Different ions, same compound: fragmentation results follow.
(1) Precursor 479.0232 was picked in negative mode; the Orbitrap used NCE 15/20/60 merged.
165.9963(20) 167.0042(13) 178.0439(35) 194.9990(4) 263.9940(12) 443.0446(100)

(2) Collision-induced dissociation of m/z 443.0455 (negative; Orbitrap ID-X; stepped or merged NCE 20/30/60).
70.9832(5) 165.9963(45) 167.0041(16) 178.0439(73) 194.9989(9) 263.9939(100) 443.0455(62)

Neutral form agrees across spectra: 444.0538 from 479.0232 as [M+Cl]-, 444.0528 from 443.0455 as [M-H]-.
FORMULA: C17H15F3N4O3S2
FRAGMENTS: from the [M-H]- precursor, 178.0439 C8H8N3S-, 165.9963 C7H4NO2S-
SMILES: Cc1nnc2sc(C(=O)NCc3ccc(S(=O)(=O)C(F)(F)F)cc3)c(N)c2c1C
